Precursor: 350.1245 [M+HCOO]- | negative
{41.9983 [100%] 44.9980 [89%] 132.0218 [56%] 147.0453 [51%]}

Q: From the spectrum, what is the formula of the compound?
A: C16H19NO5
Q: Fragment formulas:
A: 147.0453 C9H7O2-, 132.0218 C8H4O2-, 41.9983 CNO-
Q: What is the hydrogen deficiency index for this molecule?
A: 8
Q: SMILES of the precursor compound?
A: COc1cccc2cc(C(=O)NCC3(O)CCOCC3)oc12
Q: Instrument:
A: Orbitrap ID-X
Q: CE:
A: NCE 60
